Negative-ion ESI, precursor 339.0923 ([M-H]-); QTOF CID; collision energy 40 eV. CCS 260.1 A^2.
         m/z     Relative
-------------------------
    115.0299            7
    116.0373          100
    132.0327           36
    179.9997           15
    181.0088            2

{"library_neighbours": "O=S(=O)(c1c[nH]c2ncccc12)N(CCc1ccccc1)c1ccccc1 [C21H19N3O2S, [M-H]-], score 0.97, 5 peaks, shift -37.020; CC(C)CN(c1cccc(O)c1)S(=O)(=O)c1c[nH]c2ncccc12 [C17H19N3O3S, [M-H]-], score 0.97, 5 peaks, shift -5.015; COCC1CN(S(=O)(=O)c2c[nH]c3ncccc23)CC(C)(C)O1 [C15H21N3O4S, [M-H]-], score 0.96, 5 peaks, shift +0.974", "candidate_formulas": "C17H16N4O2S (+0.5 ppm), C12H19F2N2O5P (-1.1 ppm), C25H12N2 (-1.4 ppm), C14H23ClFO4P (-3.2 ppm), C9H15ClF2N8O2 (+6.2 ppm); 87 CHNOPSFCl formulas within 10 ppm", "formula": "C17H16N4O2S", "precursor_ion": "C17H15N4O2S-", "groups": "aniline nitrogen, nitrile, sulfonamide, benzene ring, pyridine", "smiles": "c1(S(=O)(=O)N(CCC#N)c2cccc(C)c2)c[nH]c2ncccc12"}
